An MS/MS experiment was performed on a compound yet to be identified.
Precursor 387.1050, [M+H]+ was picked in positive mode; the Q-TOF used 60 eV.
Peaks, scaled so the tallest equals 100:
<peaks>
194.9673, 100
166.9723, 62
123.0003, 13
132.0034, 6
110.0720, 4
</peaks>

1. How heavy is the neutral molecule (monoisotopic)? 386.0968
2. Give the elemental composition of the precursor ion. C19H20ClN4OS+
3. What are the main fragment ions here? 194.9673 C9H4ClOS+; 166.9723 C8H4ClS+; 132.0034 C8H4S+
4. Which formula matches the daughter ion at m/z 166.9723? C8H4ClS+
5. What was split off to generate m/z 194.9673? C10H16N4
6. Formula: C19H19ClN4OS
7. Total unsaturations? 12
8. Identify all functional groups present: amide; aniline nitrogen; benzene ring; piperidine; thiophene; aryl chloride
9. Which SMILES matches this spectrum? CN(c1cccnn1)C1CCN(C(=O)c2sc3ccccc3c2Cl)CC1
10. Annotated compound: N-[1-(3-chloro-1-benzothiophene-2-carbonyl)piperidin-4-yl]-N-methylpyridazin-3-amine
